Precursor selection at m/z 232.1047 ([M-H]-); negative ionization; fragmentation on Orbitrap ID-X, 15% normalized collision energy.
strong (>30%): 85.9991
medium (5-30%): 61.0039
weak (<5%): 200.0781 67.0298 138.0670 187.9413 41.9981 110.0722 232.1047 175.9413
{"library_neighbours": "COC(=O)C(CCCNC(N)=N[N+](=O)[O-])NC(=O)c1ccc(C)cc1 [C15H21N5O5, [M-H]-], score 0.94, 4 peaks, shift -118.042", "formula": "C7H15N5O4", "fragments": "200.0781 C6H10N5O3-; 85.9991 CN3O2-; 61.0039 HN2O2-", "smiles": "COC(=O)C(N)CCCN=C(N)N[N+](=O)[O-]"}
